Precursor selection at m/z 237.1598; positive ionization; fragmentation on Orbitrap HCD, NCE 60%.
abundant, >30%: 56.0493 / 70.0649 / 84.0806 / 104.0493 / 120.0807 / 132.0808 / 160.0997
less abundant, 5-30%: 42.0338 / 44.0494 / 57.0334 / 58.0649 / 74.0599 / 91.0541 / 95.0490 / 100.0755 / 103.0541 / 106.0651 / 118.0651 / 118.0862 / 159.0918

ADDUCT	[M+H]+
CANDIDATE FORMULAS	C13H20N2O2 (+0.2 ppm), C6H20N8S (-2.7 ppm), C8H21ClN6 (+3.8 ppm); 4 CHNOPSFCl formulas within 5 ppm
FORMULA	C13H20N2O2
FRAGMENTS	120.0807 C8H10N+; 104.0493 C7H6N+; 70.0649 C4H8N+
SMILES	OCC(O)CN1CCN(c2ccccc2)CC1
